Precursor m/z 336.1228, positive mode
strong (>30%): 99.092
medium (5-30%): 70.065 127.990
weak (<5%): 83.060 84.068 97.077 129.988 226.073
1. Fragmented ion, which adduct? [M+H]+
2. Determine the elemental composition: C15H18ClN5O2
3. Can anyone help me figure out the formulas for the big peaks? 127.990 C5H3ClNO+; 99.092 C5H11N2+; 70.065 C4H8N+
4. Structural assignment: O=C(c1cc(Cl)c[nH]1)N1CCN(Cc2noc(C3CC3)n2)CC1
5. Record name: 1-(4-chloro-1H-pyrrole-2-carbonyl)-4-[(5-cyclopropyl-1,2,4-oxadiazol-3-yl)methyl]piperazine
6. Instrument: Bruker timsTOF Pro 2
7. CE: 40 eV
8. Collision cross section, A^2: 186.7
